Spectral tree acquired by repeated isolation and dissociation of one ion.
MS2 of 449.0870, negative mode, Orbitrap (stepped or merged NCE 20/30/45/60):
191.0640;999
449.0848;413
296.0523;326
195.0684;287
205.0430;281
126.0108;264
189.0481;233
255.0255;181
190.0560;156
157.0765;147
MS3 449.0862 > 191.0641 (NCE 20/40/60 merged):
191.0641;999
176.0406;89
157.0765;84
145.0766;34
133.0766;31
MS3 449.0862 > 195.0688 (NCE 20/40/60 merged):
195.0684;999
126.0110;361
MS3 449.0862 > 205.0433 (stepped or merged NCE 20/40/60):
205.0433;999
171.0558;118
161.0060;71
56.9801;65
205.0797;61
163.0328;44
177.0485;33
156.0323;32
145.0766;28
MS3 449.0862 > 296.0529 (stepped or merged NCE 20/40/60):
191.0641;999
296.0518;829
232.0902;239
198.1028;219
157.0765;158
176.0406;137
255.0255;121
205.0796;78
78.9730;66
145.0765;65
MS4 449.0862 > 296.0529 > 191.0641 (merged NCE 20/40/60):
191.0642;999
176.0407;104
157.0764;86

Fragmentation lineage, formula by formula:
C20H22ClN4O2S2- -(C10H11ClN2O2S)-> C10H11N2S-
C20H22ClN4O2S2- -(C10H10N2O2S2)-> C10H12ClN2-
C20H22ClN4O2S2- -(C8H8ClN)-> C12H14N3O2S2- -(C2H3NO2S)-> C10H11N2S-
Which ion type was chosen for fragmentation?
[M-H]-
Which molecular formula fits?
C20H23ClN4O2S2
Classification:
Piperazines
Give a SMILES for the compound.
n1[nH]c(C)cc1-c1c(C)sc(C)c1S(=O)(=O)N1CCN(c2cccc(Cl)c2)CC1
Compound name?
1-(3-CHLOROPHENYL)-4-{[2,5-DIMETHYL-4-(3-METHYL-1H-PYRAZOL-5-YL)THIOPHEN-3-YL]SULFONYL}PIPERAZINE
